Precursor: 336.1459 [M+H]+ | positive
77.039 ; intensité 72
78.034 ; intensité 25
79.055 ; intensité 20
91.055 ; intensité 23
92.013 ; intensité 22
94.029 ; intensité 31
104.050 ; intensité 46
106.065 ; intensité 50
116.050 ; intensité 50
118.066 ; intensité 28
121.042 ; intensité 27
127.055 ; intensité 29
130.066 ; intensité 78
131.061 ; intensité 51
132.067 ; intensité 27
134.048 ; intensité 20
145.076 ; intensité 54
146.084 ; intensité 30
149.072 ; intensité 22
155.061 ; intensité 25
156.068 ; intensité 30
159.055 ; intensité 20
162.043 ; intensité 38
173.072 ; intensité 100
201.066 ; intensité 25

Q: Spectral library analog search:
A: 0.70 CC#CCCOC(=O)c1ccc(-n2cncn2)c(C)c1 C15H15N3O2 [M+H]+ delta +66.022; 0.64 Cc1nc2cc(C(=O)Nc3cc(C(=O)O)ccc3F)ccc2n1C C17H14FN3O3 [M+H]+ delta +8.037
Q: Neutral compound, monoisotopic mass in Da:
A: 335.1382
Q: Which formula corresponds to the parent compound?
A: C18H17N5O2
Q: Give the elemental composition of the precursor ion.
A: C18H18N5O2+
Q: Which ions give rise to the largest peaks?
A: 201.066 C11H9N2O2+, 173.072 C10H9N2O+, 156.068 C10H8N2+, 155.061 C10H7N2+, 146.084 C9H10N2+, 145.076 C9H9N2+, 132.067 C8H8N2+, 131.061 C8H7N2+
Q: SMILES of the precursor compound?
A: CC(C)c1noc2nc(CC)cc(C(=O)Nc3ccncc3C#N)c12
Q: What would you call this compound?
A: N-(3-cyanopyridin-4-yl)-6-ethyl-3-(propan-2-yl)-[1,2]oxazolo[5,4-b]pyridine-4-carboxamide
Q: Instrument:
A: Bruker timsTOF Pro 2
Q: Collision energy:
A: 60 eV
Q: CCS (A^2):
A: 192.0
